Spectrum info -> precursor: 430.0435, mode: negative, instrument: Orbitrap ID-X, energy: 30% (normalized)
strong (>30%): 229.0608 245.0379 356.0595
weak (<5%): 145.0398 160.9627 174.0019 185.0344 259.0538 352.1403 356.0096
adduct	[M-H]-
formula	C20H15ClFN3O3S
smiles	CCn1c(SCC(=O)Nc2ccc(F)c(Cl)c2)nc2c(oc3ccccc32)c1=O
